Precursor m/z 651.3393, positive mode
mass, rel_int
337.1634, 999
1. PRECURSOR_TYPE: [2M+Na]+
2. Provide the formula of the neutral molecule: C17H22N4O2
3. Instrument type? Bruker timsTOF Pro 2
4. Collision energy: 40 eV
5. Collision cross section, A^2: 253.5
